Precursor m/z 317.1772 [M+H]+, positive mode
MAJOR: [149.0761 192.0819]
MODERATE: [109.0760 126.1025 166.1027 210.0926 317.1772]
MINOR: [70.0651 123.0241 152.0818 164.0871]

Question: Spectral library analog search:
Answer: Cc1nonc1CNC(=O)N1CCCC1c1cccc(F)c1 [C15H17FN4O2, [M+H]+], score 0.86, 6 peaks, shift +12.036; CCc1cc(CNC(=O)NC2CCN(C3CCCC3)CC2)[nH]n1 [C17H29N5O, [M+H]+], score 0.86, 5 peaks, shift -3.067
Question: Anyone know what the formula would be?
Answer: C17H21FN4O
Question: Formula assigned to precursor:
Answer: C17H22FN4O+
Question: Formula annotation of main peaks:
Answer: 192.0819 C11H11FNO+, 149.0761 C10H10F+, 126.1025 C6H12N3+
Question: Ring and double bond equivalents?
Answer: 9
Question: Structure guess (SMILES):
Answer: c1cc(C2CCCN2C(=O)NCCc2cnn(C)c2)ccc1F
Question: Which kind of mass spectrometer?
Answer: Orbitrap ID-X
Question: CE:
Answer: 20% (normalized)
